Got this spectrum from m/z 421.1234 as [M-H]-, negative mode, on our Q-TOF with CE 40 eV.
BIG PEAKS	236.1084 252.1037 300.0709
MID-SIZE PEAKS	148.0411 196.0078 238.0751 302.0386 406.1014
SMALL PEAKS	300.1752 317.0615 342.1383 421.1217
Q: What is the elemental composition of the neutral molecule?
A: C23H22N2O4S
Q: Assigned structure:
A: COc1ccc(NS(=O)(=O)c2ccc(C(=O)N3CC(c4ccccc4)C3)cc2)cc1
